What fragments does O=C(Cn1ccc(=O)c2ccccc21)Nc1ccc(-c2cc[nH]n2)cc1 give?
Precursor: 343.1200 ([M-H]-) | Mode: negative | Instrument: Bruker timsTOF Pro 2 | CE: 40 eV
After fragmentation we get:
#MZ,Relative
184.049,100
158.064,60
157.053,11
144.046,98
128.050,17
102.035,5
